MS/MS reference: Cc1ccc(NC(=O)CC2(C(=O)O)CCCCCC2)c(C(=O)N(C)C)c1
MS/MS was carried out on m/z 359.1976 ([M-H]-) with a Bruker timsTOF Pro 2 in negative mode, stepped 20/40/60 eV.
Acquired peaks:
mz,intensity,formula
106.0666,22,C7H8N-
134.0613,8,C8H8NO-
162.0799,7,C9H10N2O-
175.0877,14,C10H11N2O-
177.1036,71,C10H13N2O-
181.0872,51,C10H13O3-
341.1870,7,C20H25N2O3-
359.1985,100,C20H27N2O4-
